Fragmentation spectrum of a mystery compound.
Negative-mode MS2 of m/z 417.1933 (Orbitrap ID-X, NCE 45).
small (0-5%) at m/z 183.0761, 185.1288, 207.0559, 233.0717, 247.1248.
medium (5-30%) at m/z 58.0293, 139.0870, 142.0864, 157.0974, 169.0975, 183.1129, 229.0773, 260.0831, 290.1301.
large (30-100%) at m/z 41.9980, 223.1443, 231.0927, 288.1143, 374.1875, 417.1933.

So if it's [M-H]-, the molecule itself is 417.1933 + 1.0073 = 418.2006 Da.
Formula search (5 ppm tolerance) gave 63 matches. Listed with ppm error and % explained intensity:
C24H26N4O3 +0.2 ppm, 99%
C11H25F3N10O4 -1.6 ppm, 100%
C21H27FN4O4 -2.5 ppm, 100%
C18H27N8O2P +2.7 ppm, 91%
C12H29F2N8O4P -2.8 ppm, 99%
Candidates C21H27FN4O4 and C11H25F3N10O4 share identical fragment coverage; final call C21H27FN4O4 (-2.5 ppm, RDBE 10).
Annotated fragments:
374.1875 C20H25FN3O3-, loss of isocyanic acid (CHNO)
260.0831 C16H10N3O-, loss of C5H16FNO3
223.1443 C12H19N2O2-, loss of C9H7FN2O2
169.0975 C8H13N2O2-, loss of C13H13FN2O2
157.0974 C7H13N2O2-, loss of C14H13FN2O2
142.0864 C7H12NO2-, loss of C14H14FN3O2
139.0870 C7H11N2O-, loss of C14H15FN2O3
58.0293 C2H4NO-, loss of C19H22FN3O3
41.9980 CNO-, loss of C20H26FN3O3; cyanate
Annotation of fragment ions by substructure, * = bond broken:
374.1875 *N(Cc1ccc(F)cc1)C(=O)C1(*)CCN(CC(=O)NCC2CCCO2)CC1
223.1443 *C1(*)CCN(CC(=O)NCC2CCCO2)CC1
157.0974 *N(*)CC(=O)NCC1CCCO1
142.0864 *CC(=O)NCC1CCCO1
Spectrum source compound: O=C(CN1CCC2(CC1)NC(=O)N(Cc1ccc(F)cc1)C2=O)NCC1CCCO1, C21H27FN4O4.
